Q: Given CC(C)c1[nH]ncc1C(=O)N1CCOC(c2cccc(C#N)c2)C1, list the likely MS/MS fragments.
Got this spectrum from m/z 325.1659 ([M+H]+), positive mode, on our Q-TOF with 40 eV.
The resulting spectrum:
> 30 %: 137.0713 [C7H9N2O+]. 5–30 %: 109.0402; 119.0608 [C7H7N2+]. ≤ 5 %: 81.0456; 92.0502 [C6H6N+]; 109.0765 [C6H9N2+]; 122.0479 [C6H6N2O+]; 196.0879.
